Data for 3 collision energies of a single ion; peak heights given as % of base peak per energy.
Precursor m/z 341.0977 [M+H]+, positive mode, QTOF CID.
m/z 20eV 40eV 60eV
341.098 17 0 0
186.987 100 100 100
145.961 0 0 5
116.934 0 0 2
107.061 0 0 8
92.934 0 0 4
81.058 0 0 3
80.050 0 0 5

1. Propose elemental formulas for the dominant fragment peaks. 186.987 C6H8BrN2+
2. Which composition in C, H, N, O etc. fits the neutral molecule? C14H21BrN4O
3. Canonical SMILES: Cc1nn(C)c(CN2CCCC3C(=O)N(C)CC32)c1Br
4. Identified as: (4aR,7aS)-1-[(4-bromo-1,3-dimethyl-1H-pyrazol-5-yl)methyl]-6-methyl-octahydro-1H-pyrrolo[3,4-b]pyridin-5-one
